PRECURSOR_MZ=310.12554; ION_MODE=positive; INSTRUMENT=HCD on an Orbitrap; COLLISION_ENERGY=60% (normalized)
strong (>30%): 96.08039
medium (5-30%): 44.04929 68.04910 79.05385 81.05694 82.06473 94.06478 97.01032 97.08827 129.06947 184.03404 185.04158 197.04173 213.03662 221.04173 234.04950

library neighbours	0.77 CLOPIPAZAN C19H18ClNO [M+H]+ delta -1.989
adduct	[M+H]+
neutral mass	309.1187
candidate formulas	C11H15N7O4 (-0.9 ppm), C19H19NOS (-1.5 ppm), C13H22Cl2FN3 (+2.5 ppm), C14H19F4NS (+2.7 ppm); 15 CHNOPSFCl formulas within 5 ppm
formula	C19H19NOS
fragments	213.03662 C13H9OS+, 96.08039 C6H10N+, 94.06478 C6H8N+, 82.06473 C5H8N+, 44.04929 C2H6N+
class	Organoheterocyclic compounds / Cycloheptathiophenes
smiles	CN1CCC(=C2c3ccccc3CC(=O)c3sccc32)CC1
name	ketotifen
